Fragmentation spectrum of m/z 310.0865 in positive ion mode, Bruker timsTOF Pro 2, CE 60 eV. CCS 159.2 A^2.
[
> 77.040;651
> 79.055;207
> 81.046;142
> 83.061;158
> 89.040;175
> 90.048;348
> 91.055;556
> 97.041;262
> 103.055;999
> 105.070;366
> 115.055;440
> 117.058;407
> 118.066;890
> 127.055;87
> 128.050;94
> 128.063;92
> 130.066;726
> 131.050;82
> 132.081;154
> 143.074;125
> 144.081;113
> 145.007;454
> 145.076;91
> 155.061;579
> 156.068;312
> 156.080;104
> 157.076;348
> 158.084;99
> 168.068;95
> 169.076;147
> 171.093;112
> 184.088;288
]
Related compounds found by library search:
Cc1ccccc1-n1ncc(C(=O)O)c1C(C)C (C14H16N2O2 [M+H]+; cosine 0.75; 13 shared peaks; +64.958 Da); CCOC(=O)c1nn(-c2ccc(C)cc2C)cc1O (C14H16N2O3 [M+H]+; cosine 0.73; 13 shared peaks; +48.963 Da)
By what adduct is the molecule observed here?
[M+H]+
Best-fit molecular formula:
C13H15N3O4S
Diagnostic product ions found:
91.055 = benzyl/tropylium, 77.040 = phenyl
Which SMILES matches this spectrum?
Cn1nccc1S(=O)(=O)NCCc1cccc(C(=O)O)c1
